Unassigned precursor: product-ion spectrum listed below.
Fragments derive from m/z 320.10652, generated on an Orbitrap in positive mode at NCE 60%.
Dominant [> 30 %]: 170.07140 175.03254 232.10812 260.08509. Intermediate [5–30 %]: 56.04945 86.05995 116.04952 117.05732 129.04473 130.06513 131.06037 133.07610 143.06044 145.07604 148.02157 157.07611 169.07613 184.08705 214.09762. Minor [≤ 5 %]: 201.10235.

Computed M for [M+H]+: 320.10652 - 1.0073 = 319.0992
Candidate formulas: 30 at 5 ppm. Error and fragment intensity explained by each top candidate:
C7H19ClFN7O2S -0.3 ppm, 60%
C15H17N3O3S +0.6 ppm, 100%
C10H18ClN7OS +3.2 ppm, 60%
C9H18N7O2PS +3.8 ppm, 100%
Parsimony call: C15H17N3O3S (+0.6 ppm, RDBE 9) beats C9H18N7O2PS, which covers the fragments equally but needs more heteroatom kinds.
Subformula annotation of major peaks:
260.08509 C13H14N3OS+, loss of C2H4O2
214.09762 C12H12N3O+, loss of C3H6O2S
175.03254 C9H7N2S+, loss of C6H11NO3
170.07140 C10H8N3+, loss of C5H10O3S
56.04945 C3H6N+, loss of C12H12N2O3S
Each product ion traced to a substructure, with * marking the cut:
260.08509 *CSc1nc(N2CCOCC2)c2ccccc2n1
214.09762 *c1nc(N2CCOCC2)c2ccccc2n1
175.03254 *CSc1nc(*)c2ccccc2n1
Output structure COC(=O)CSc1nc(N2CCOCC2)c2ccccc2n1, formula C15H17N3O3S.
